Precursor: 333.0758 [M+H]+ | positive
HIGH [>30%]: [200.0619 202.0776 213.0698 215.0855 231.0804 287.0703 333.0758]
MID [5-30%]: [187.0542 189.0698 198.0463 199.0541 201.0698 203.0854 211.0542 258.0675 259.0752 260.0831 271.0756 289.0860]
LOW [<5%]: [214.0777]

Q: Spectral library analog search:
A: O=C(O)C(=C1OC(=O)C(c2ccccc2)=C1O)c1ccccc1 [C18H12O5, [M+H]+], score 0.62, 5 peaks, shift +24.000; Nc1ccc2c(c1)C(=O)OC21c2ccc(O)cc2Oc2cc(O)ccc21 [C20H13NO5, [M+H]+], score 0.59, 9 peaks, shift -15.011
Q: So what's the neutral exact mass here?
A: 332.0685
Q: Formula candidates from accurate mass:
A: C20H12O5 (+0.2 ppm), C9H17FN2O8S (-1.3 ppm), C8H12F4N6O2S (+2.0 ppm), C13H18ClN2O4P (-2.3 ppm), C15H15F3O3S (-2.6 ppm); 50 CHNOPSFCl formulas within 5 ppm
Q: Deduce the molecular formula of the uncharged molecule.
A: C20H12O5
Q: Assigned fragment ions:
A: 287.0703 C19H11O3+, 259.0752 C18H11O2+, 258.0675 C18H10O2+
Q: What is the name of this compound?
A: fluorescein
Q: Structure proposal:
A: O=C1OC2(c3ccc(O)cc3Oc3cc(O)ccc32)c2ccccc21
Q: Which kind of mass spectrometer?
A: Orbitrap ID-X, MSn scans merged into one pseudo-MS2
Q: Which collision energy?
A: merged NCE 20/40/60/75
